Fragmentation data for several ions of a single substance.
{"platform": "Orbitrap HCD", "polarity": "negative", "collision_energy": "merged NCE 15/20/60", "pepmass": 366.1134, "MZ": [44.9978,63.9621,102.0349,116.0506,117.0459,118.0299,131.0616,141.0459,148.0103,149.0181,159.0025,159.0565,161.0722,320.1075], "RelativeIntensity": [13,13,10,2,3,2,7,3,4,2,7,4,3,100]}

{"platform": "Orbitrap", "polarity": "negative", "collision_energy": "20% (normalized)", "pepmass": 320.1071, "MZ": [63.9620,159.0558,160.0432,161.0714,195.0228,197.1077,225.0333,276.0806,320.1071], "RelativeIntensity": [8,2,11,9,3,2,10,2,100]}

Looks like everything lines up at 321.1152 from 366.1134 as [M+HCOO]-, 321.1144 from 320.1071 as [M-H]- neutral.
Question: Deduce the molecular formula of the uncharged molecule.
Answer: C15H19N3O3S
Question: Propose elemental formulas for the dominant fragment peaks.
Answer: from the [M-H]- precursor, 225.0333 C9H9N2O3S-; 161.0714 C9H9N2O-; 160.0432 C6H10NO2S-; 63.9620 O2S-
Question: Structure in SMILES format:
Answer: N#Cc1ccc(S(=O)(=O)N2CCCC3CC32)c(NCCO)c1
